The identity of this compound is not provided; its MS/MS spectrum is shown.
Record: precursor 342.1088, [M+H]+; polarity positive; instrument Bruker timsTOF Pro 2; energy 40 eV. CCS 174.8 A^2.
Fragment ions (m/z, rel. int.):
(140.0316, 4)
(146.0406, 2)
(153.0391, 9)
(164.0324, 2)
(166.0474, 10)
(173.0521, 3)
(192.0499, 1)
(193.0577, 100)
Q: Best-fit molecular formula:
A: C15H17F2N3O2S
Q: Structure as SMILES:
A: CN(Cc1ccn(-c2ccc(F)cc2F)n1)C1CCS(=O)(=O)C1
